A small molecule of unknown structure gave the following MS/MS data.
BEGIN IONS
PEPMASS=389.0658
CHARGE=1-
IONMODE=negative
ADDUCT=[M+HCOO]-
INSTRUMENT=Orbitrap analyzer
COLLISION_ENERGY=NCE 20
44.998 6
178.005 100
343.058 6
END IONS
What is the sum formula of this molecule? C16H13ClN4O3. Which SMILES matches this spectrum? Cn1nc(C(=O)NCc2cc(-c3ccc(Cl)cc3)on2)ccc1=O.
